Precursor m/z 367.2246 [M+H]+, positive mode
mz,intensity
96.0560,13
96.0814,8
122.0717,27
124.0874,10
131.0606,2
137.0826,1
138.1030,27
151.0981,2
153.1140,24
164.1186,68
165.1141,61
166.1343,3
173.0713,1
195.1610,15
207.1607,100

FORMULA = C20H26N6O
FRAGMENTS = 207.1607 C11H19N4+; 165.1141 C8H13N4+; 164.1186 C9H14N3+
SMILES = CC(C)n1cnnc1C1CCCN(CCc2nc(-c3ccccc3)no2)C1
INSTRUMENT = Bruker timsTOF Pro 2
COLLISION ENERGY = 40 eV
CCS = 188.0
